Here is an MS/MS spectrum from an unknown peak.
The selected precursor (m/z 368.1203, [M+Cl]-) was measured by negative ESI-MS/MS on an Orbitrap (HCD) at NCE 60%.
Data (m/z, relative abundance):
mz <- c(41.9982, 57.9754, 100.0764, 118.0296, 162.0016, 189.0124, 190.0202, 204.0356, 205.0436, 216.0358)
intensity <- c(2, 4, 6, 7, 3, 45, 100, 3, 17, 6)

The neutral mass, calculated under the [M+Cl]- assumption, is 368.1203 - 34.9694 = 333.1509 Da.
Of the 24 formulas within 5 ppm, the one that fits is C17H23N3O2S (-0.6 ppm, RDBE 8).
Assigned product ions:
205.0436 C10H9N2OS-, loss of C7H14ClNO
189.0124 C9H5N2OS-, loss of C8H18ClNO
100.0764 C5H10NO-, loss of C12H13ClN2OS
Substructures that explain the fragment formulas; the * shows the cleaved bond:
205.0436 *Sc1ncc(-c2ccc(OC)cc2)[nH]1
189.0124 *Oc1ccc(-c2cnc(S*)[nH]2)cc1
100.0764 *NC(=O)C(C)(C)C
We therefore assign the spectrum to COc1ccc(-c2cnc(SCCNC(=O)C(C)(C)C)[nH]2)cc1, a compound of formula C17H23N3O2S.
Be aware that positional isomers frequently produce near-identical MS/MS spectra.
